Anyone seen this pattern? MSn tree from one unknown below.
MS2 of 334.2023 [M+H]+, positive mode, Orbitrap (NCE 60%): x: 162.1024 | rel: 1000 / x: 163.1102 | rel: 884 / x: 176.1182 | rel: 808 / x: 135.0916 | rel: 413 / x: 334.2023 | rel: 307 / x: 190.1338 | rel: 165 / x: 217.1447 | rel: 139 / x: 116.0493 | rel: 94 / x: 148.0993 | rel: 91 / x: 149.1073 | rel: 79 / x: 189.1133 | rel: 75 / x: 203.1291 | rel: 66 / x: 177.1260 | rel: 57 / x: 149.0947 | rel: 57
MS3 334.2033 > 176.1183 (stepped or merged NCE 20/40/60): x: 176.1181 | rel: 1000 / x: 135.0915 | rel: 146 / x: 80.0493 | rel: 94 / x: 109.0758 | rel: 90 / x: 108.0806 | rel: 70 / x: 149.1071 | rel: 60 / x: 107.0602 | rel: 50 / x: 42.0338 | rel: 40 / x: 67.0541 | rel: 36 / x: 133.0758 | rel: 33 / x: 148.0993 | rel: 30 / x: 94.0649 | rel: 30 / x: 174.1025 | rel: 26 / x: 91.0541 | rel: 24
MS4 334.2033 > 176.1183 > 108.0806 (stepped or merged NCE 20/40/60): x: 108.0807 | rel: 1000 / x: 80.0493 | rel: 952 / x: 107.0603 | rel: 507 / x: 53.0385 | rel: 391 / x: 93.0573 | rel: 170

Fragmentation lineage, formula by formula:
C20H24N5+ -(C10H10N2)-> C10H14N3+
Formula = C20H23N5
Smiles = Cc1nc2c(c(N3CCN(Cc4ccc(C#N)cc4)CC3)n1)CCC2
Name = 4-[(4-{2-methyl-5H,6H,7H-cyclopenta[d]pyrimidin-4-yl}piperazin-1-yl)methyl]benzonitrile
